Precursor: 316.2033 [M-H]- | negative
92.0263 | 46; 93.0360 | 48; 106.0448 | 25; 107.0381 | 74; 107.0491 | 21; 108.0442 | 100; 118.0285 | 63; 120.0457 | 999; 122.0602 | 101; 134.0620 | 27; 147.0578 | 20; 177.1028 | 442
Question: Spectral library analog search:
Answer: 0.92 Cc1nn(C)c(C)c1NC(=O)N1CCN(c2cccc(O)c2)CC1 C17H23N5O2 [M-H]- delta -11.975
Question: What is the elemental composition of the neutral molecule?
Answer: C18H27N3O2
Question: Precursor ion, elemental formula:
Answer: C18H26N3O2-
Question: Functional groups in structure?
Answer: phenol, aniline nitrogen, urea, benzene ring, piperazine
Question: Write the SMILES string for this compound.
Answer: CC1(C)CCCC1NC(=O)N1CCN(c2cccc(O)c2)CC1
Question: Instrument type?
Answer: Bruker timsTOF Pro 2
Question: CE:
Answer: 60 eV
Question: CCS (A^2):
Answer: 194.9
